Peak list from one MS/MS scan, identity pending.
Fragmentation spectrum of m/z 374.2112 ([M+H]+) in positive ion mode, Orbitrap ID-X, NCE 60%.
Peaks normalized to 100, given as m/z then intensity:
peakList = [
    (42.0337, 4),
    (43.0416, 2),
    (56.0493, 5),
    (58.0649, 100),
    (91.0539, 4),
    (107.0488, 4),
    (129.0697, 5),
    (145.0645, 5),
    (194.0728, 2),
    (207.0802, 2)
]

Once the [M+H]+ adduct is accounted for, M = 374.2112 - 1.0073 = 373.2039 Da.
Mass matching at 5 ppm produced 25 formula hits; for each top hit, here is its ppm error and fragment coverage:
C25H27NO2 -0.7 ppm, 100%
C16H29FN5O2P -1.0 ppm, 100%
C20H28ClN5 +1.6 ppm, 100%
C18H24FN7O +3.4 ppm, 100%
Equally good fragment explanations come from C25H27NO2 and C20H28ClN5. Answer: C25H27NO2, with -0.7 ppm error and RDBE 13.
Assign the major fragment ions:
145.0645 C10H9O+, loss of C15H19NO
129.0697 C10H9+, loss of C15H19NO2
107.0488 C7H7O+, loss of C18H21NO
91.0539 C7H7+, loss of C18H21NO2
58.0649 C3H8N+, loss of C22H20O2
56.0493 C3H6N+, loss of C22H22O2
42.0337 C2H4N+, loss of C23H24O2
Natural-product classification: Shikimates and Phenylpropanoids; Flavonoids
In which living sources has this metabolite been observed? Homo sapiens
What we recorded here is Endoxifen, with formula C25H27NO2 and SMILES CCC(=C(c1ccc(O)cc1)c1ccc(OCCNC)cc1)c1ccccc1.
